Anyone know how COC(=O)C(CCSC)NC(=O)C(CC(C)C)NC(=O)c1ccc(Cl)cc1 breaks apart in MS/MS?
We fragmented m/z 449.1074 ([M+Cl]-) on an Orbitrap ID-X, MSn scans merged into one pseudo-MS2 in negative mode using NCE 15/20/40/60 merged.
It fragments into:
>30%	154.0058 [C7H5ClNO-] 337.1128 413.1291 [C19H26ClN2O4S-]
5-30%	41.9980 [CNO-] 46.9955 [CH3S-] 158.0274 [C6H8NO2S-] 178.0866 [C10H12NO2-] 226.0896 [C11H16NO2S-] 289.1099 381.1027 [C18H22ClN2O3S-] 449.1058
<5%	222.0680 [C12H13ClNO-] 338.0972
